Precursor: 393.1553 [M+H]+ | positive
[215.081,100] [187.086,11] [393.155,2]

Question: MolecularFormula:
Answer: C21H20N4O4
Question: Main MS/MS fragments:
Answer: 215.081 C12H11N2O2+; 187.086 C11H11N2O+
Question: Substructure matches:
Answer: amide; lactam; benzene ring; pyrimidine
Question: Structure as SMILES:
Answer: O=C1COc2cc(NC(=O)CCCc3nc(=O)c4ccccc4[nH]3)ccc2N1C
Question: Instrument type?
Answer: Orbitrap ID-X
Question: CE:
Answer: NCE 30
